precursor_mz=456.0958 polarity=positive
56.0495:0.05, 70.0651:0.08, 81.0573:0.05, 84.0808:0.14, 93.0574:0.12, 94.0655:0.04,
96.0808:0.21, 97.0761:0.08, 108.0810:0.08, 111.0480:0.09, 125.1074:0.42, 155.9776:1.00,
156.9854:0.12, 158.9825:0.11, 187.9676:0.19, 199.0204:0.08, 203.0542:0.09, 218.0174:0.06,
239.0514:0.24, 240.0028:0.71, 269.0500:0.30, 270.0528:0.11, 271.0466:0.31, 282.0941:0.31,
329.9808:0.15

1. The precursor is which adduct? [M+H]+
2. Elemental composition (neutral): C20H20ClF2N3O3S
3. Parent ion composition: C20H21ClF2N3O3S+
4. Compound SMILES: O=C(c1cc(S(=O)(=O)Nc2ccccc2F)c(F)cc1Cl)N1CCN2CCCC2C1
5. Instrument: Orbitrap ID-X
6. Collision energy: NCE 60%
